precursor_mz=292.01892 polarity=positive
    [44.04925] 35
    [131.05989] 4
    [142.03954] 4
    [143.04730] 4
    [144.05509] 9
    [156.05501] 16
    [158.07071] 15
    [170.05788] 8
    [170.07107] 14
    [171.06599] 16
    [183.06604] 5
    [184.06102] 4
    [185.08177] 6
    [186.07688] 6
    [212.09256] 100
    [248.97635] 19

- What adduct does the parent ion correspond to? [M+H]+
- Monoisotopic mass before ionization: 291.0120
- Formula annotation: C11H10BrN5
- Can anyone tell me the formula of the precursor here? C11H11BrN5+
- Based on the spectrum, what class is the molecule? Benzodiazines
- Give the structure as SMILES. Brc1c(NC2=NCCN2)ccc2nccnc12
- Which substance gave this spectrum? brimonidine
- MS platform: Orbitrap ID-X
- Collision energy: NCE 60%
